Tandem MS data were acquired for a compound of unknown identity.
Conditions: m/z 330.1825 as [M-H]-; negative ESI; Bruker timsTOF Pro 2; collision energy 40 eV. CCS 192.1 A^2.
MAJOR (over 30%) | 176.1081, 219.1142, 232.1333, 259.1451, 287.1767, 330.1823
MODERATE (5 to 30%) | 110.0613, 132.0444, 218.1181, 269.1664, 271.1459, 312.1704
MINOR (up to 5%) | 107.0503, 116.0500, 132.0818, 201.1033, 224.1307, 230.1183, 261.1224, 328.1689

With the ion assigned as [M-H]-, the free molecule has mass 330.1825 + 1.0073 = 331.1898.
Within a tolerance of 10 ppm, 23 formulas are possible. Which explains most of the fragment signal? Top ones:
C9H27FN7O3P +0.2 ppm, 93%
C18H25N3O3 +0.6 ppm, 98%
C11H25N9OS -1.5 ppm, 95%
C12H26N7O2P +3.7 ppm, 98%
C11H22FN9O2 +5.2 ppm, 99%
Result: C18H25N3O3 (+0.6 ppm, RDBE 8). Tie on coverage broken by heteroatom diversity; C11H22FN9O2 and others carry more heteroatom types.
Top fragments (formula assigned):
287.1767 C17H23N2O2-, loss of isocyanic acid (CHNO)
271.1459 C16H19N2O2-, loss of C2H5NO
269.1664 C17H21N2O-, loss of CH3NO2
259.1451 C15H19N2O2-, loss of C3H5NO
232.1333 C14H18NO2-, loss of C4H6N2O
219.1142 C12H15N2O2-, loss of C6H9NO
218.1181 C13H16NO2-, loss of C5H8N2O
176.1081 C11H14NO-, loss of C7H10N2O2
110.0613 C6H8NO-, loss of C12H16N2O2
Substructures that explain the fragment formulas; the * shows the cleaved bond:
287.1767 *CCC(NC(=O)c1ccc(N2CCOCC2)c(C)c1)C(*)C
271.1459 *CC(NC(=O)c1ccc(N2CCOCC2)c(C)c1)C(*)C
219.1142 *NC(=O)c1ccc(N2CCOCC2)c(C)c1
176.1081 *c1ccc(N2CCOCC2)c(C)c1
With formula C18H25N3O3, the structure that explains the spectrum is Cc1cc(C(=O)NC2CCC(=O)NC2C)ccc1N1CCOCC1.
